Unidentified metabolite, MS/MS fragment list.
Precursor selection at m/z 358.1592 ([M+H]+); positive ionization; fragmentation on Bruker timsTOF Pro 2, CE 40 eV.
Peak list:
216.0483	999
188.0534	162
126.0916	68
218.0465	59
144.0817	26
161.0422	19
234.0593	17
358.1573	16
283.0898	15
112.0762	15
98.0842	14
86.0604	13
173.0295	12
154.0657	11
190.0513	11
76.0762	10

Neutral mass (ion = [M+H]+): 358.1592 - 1.0073 = 357.1519 Da.
Mass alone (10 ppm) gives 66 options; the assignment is C19H23N3O2S, error +2.3 ppm, RDBE 10.
Interpreting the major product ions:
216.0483 C12H10NOS+, loss of C7H14N2O
188.0534 C11H10NS+, loss of C8H14N2O2
126.0916 C7H12NO+, loss of C12H12N2OS
Proposed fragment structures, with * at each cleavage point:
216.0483 *C(=O)c1csc(-c2ccc(C)cc2C)n1
188.0534 *c1csc(-c2ccc(C)cc2C)n1
126.0916 *CC1OCCN(C)C1C*
These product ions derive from Cc1ccc(-c2nc(C(=O)N3CC4OCCN(C)C4C3)cs2)c(C)c1, molecular formula C19H23N3O2S.
Closely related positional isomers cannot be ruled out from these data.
